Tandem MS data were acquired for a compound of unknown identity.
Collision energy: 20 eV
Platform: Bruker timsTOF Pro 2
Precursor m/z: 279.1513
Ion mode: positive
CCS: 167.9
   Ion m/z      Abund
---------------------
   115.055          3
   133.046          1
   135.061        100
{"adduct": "[M+H]+", "formula": "C15H19FN2O2", "smiles": "CC1OCCN(CC=Cc2ccc(F)cc2)C1C(N)=O", "name": "(2R,3S)-4-[3-(4-fluorophenyl)prop-2-en-1-yl]-2-methylmorpholine-3-carboxamide"}
